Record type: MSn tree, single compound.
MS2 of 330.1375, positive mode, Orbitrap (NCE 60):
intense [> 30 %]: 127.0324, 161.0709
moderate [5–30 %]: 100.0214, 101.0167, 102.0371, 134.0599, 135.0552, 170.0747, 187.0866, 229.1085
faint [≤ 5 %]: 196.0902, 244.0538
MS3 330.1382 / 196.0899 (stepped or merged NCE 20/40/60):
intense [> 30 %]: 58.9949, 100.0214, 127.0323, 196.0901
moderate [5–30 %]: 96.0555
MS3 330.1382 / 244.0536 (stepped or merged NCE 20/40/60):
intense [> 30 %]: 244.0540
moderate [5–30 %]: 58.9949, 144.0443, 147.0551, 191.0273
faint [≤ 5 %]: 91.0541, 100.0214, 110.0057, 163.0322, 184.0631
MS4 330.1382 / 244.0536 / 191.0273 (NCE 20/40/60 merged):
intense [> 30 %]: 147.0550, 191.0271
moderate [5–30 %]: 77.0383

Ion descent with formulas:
C16H20N5OS+, minus C7H6N2O gives C9H14N3S+
Adduct	[M+H]+
Formula	C16H19N5OS
Smiles	CC(C)c1nsc(N2CCN(c3nc4ccccc4o3)CC2)n1
